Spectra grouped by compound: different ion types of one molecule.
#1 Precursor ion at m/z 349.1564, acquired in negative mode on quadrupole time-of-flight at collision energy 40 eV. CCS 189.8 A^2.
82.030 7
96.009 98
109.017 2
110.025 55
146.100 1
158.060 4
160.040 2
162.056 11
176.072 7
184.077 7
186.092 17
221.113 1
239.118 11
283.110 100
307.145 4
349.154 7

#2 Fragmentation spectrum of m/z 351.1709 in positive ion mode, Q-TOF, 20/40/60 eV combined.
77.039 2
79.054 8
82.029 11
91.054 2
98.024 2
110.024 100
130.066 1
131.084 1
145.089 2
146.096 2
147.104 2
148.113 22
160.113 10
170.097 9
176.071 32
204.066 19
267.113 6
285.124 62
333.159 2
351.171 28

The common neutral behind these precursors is 350.1637 from 349.1564 as [M-H]-; 350.1636 from 351.1709 as [M+H]+.
FORMULA	C21H22N2O3
FRAGMENTS	from the [M-H]- precursor, 283.110 C16H15N2O3-, 239.118 C15H15N2O-, 186.092 C12H12NO-, 110.025 C5H4NO2-, 96.009 C4H2NO2-
SMILES	O=C(CN1C(=O)C2C3C=CC(C3)C2C1=O)Nc1cccc2c1CCCC2
